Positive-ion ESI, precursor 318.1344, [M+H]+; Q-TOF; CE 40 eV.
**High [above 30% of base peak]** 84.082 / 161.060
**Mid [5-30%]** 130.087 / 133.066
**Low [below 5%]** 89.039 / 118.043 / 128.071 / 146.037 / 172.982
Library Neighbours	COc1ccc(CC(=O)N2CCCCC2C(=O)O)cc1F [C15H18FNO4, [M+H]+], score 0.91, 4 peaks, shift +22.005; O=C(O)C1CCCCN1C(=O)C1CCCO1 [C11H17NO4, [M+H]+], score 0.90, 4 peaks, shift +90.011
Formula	C17H19NO5
Diagnostic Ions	84.082 = tetrahydropyridinium (piperidine type)
Smiles	COc1ccc2c(CC(=O)N3CCCCC3C(=O)O)coc2c1
